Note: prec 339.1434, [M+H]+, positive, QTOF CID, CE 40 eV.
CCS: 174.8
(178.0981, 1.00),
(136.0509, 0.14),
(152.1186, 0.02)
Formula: C16H17F3N4O. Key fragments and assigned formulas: 178.0981 C9H12N3O+, 136.0509 C6H6N3O+. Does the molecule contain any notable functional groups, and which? amide, pyridine, pyrazole, trifluoromethyl. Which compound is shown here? N-(2-methyl-4,5,6,7-tetrahydro-2H-indazol-3-yl)-2-[6-(trifluoromethyl)pyridin-2-yl]acetamide. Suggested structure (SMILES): Cn1nc2c(c1NC(=O)Cc1cccc(C(F)(F)F)n1)CCCC2.
